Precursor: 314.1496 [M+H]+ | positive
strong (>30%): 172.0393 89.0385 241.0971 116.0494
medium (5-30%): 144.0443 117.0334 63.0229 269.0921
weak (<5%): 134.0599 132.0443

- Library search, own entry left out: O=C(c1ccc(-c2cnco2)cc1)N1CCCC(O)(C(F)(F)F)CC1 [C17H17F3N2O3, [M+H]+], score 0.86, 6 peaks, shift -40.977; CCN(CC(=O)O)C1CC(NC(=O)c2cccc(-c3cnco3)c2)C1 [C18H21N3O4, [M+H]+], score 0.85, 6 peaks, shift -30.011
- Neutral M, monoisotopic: 313.1426
- Elemental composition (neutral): C17H19N3O3
- Ion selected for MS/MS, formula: C17H20N3O3+
- Annotate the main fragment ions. 241.0971 C14H13N2O2+; 172.0393 C10H6NO2+; 144.0443 C9H6NO+; 116.0494 C8H6N+; 63.0229 C5H3+
- what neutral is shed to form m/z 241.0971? C3H7NO
- Enter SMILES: CN(C)C(=O)C1CCCN1C(=O)c1ocnc1-c1ccccc1
- Which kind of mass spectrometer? Orbitrap ID-X, MSn scans merged into one pseudo-MS2
- Collision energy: NCE 15/20/40/60 merged
